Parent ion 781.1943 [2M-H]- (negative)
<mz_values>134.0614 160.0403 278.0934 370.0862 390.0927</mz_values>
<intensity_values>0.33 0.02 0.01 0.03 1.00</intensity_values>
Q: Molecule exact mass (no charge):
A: 391.1002
Q: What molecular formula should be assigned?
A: C18H18FN3O4S
Q: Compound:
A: 4-({[5-(1,1-dioxo-1lambda6,2-thiazolidin-2-yl)-2-fluorophenyl]carbamoyl}methyl)benzamide
Q: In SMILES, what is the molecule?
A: NC(=O)c1ccc(CC(=O)Nc2cc(N3CCCS3(=O)=O)ccc2F)cc1
Q: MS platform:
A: Bruker timsTOF Pro 2
Q: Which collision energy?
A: 20/40/60 eV combined
Q: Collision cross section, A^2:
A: 248.5
